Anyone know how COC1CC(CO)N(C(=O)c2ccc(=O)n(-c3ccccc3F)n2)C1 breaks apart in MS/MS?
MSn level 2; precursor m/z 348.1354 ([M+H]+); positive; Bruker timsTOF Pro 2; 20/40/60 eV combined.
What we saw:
74.016 3
75.024 6
80.051 5
82.066 25
83.030 5
95.030 71
114.092 45
123.036 70
133.046 91
161.052 7
189.047 39
217.042 93
234.068 6
235.051 4
272.084 6
290.094 17
298.099 15
316.110 43
330.126 32
348.136 100
